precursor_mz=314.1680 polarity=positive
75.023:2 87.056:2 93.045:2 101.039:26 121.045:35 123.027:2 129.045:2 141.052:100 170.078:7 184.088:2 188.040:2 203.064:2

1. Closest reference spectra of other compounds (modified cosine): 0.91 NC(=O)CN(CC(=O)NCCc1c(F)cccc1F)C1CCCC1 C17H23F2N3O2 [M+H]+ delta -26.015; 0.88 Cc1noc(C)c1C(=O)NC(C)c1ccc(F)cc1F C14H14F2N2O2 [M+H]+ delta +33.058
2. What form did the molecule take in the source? [M+H]+
3. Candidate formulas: C17H25ClFNO (-0.5 ppm), C15H21F2N3O2 (+1.7 ppm), C18H20FN3O (+5.4 ppm), C9H24ClN7O3 (-7.0 ppm), C17H28ClNS (-7.6 ppm); 26 CHNOPSFCl formulas within 10 ppm
4. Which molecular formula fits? C15H21F2N3O2
5. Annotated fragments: 141.052 C8H7F2+, 121.045 C8H6F+, 101.039 C8H5+
6. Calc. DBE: 6
7. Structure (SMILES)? CC(C)N(CC(N)=O)CC(=O)NCCc1c(F)cccc1F
8. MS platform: Bruker timsTOF Pro 2
9. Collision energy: 60 eV
10. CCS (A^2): 171.1
